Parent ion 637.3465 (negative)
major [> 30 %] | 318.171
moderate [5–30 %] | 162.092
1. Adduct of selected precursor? [2M-H]-
2. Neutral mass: 319.1784
3. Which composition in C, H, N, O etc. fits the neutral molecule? C18H25NO4
4. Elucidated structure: C1COCCC1C(CNC(=O)c1ccccc1C(C)C)C(=O)O
5. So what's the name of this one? 2-(oxan-4-yl)-3-{[2-(propan-2-yl)phenyl]formamido}propanoic acid
6. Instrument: Bruker timsTOF Pro 2
7. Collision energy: 40 eV
8. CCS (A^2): 249.9
